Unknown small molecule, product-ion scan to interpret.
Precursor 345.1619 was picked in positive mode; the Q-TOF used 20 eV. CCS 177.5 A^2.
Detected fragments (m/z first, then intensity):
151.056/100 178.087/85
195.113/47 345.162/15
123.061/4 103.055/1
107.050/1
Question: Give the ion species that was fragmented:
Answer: [M+H]+
Question: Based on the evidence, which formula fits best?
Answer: C19H21FN2O3
Question: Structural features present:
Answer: amide; secondary amine; benzene ring; aryl fluoride
Question: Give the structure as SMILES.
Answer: CNC(=O)COc1ccccc1CNC1CCOc2ccc(F)cc21
